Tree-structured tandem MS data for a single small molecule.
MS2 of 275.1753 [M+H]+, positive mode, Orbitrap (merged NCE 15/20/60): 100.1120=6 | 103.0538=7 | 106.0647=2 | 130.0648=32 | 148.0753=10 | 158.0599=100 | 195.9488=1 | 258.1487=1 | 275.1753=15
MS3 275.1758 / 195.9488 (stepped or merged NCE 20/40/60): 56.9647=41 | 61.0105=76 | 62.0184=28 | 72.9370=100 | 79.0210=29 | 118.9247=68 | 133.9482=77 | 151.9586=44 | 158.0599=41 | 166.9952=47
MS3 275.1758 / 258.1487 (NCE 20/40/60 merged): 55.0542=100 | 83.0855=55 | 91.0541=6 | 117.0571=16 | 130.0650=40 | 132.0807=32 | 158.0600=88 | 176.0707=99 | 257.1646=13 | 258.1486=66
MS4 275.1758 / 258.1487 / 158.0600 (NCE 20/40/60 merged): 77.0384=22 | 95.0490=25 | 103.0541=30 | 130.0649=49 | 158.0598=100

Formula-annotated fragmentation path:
C16H23N2O2+, minus H3N gives C16H20NO2+, minus C6H12O gives C10H8NO+
FORMULA	C16H22N2O2
SMILES	CCC(C)C(CO)NC(=O)c1ccc2ccn(C)c2c1
